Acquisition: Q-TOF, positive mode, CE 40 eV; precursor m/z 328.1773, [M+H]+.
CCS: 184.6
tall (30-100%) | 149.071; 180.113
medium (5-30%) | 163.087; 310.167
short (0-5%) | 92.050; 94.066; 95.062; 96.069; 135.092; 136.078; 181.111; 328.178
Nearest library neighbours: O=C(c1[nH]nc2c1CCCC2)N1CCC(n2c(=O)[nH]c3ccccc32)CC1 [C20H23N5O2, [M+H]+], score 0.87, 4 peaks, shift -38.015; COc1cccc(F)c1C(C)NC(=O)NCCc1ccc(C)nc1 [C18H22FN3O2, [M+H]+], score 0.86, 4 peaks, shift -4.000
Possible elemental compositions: C14H30FNO2S2 (-0.5 ppm), C17H21N5O2 (+1.5 ppm), C14H22FN5O3 (-2.0 ppm), C12H22ClN9 (+4.1 ppm), C14H25N5O2S (-8.8 ppm); 30 CHNOPSFCl formulas within 10 ppm
Determine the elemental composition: C17H21N5O2
Major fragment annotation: 310.167 C17H20N5O+, 180.113 C9H14N3O+, 163.087 C9H11N2O+, 149.071 C8H9N2O+
What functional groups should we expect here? amide, pyridine, morpholine, pyrazole
Structure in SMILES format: O=C(Nc1ccc(N2CCOCC2)cn1)c1[nH]nc2c1CCCC2
